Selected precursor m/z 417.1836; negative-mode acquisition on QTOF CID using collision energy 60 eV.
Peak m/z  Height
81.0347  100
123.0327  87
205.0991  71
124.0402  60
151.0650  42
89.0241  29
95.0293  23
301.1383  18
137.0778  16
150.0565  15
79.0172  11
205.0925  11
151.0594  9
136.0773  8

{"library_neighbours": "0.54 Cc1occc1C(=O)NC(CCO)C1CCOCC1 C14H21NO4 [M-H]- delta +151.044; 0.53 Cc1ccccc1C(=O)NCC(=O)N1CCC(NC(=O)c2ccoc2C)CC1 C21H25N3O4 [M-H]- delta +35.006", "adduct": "[M+HCOO]-", "candidate_formulas": "C21H25FN2O3 (+1.3 ppm), C13H30ClFN6OS (-5.5 ppm), C16H23F3N6O (-8.5 ppm), C11H29N6O6P (-8.7 ppm); 72 CHNOPSFCl formulas within 10 ppm", "formula": "C21H25FN2O3", "smiles": "Cc1occc1C(=O)NC1CCN(C(=O)C(C)(C)c2cccc(F)c2)CC1"}
